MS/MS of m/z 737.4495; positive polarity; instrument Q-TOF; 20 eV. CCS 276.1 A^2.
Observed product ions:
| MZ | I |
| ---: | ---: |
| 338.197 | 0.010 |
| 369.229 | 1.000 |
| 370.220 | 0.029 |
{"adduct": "[2M+H]+", "neutral_mass": "368.2212", "formula": "C21H28N4O2", "fragments": "369.229 C21H29N4O2+", "rdbe": "10"}
